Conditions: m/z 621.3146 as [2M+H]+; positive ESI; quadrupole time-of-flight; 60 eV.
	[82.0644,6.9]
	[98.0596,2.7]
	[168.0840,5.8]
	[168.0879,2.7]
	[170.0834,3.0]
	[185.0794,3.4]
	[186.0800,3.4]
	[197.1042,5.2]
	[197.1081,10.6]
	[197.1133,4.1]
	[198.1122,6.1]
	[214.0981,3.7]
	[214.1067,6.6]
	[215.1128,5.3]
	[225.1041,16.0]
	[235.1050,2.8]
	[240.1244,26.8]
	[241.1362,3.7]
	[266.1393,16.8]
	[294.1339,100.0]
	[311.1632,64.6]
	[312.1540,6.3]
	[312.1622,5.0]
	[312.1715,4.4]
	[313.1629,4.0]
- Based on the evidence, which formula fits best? C16H18N6O
- Give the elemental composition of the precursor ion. C32H37N12O2+
- Main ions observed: 311.1632 C16H19N6O+, 294.1339 C16H16N5O+, 266.1393 C15H16N5+, 240.1244 C13H14N5+, 82.0644 C5H8N+
- Structure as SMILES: Cc1nnc2c3ccccc3c(N(C)C3CC(C(N)=O)C3)nn12
